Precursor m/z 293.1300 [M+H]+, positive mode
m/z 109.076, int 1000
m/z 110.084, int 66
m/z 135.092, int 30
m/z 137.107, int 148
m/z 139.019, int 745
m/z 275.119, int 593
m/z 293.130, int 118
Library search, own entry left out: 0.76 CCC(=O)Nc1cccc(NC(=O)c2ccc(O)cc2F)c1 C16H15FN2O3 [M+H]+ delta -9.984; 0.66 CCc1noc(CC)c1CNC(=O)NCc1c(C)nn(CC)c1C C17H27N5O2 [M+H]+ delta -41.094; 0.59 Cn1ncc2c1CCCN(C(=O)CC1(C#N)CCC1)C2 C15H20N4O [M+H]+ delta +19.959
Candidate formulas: C15H17FN2O3 (+1.4 ppm), C12H18F2N2O4 (-2.5 ppm), C11H16N8S (+2.9 ppm), C11H21F4O2P (+4.1 ppm); 17 CHNOPSFCl formulas within 5 ppm
Formula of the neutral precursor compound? C15H17FN2O3
Chemotaxonomic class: Benzoic acids and derivatives
Substructures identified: carboxylic acid; benzene ring; pyrazole; aryl fluoride
SMILES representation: Cc1n[nH]c(C)c1CCCOc1cc(C(=O)O)ccc1F
What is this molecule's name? Acoramidis
Instrument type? Orbitrap ID-X
Which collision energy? NCE 30%
